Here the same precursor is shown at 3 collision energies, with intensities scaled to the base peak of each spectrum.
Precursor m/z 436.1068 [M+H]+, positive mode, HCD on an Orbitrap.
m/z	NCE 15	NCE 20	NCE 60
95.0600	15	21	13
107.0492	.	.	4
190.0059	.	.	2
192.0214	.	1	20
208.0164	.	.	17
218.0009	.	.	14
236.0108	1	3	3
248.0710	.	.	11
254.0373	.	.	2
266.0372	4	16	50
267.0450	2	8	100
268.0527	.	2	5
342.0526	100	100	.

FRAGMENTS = 342.0526 C18H13ClNO4+; 266.0372 C16H9ClNO+; 248.0710 C16H10NO2+; 192.0214 C10H7ClNO+; 95.0600 C5H7N2+
FORMULA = C23H18ClN3O4
CLASS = Organoheterocyclic compounds > Quinolines and derivatives > Hydroxyquinolines
SMILES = c12ncccc1c(Cl)cc(C(Nc1ccccn1)c1ccccc1OCC(=O)O)c2O
NAME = Mcl1-IN-1
